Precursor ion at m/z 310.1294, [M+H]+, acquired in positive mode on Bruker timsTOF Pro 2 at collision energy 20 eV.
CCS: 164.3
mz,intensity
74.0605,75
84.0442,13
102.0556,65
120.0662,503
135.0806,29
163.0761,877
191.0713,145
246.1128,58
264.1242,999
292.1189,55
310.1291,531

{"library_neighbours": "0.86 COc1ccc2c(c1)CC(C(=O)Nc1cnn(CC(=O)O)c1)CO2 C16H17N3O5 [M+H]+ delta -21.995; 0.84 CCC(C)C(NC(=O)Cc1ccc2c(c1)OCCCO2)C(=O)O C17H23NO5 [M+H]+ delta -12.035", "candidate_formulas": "C8H16F5N5O2 (-0.9 ppm), C8H17ClFN9O (-2.4 ppm), C15H19NO6 (+2.9 ppm), C10H21Cl2N7 (-4.6 ppm); 28 CHNOPSFCl formulas within 10 ppm", "formula": "C15H19NO6", "fragments": "264.1242 C14H18NO4+; 163.0761 C10H11O2+; 120.0662 C4H10NO3+", "rdbe": "7", "smiles": "COc1ccc2c(c1)CC(C(=O)NCC(C)(O)C(=O)O)CO2"}
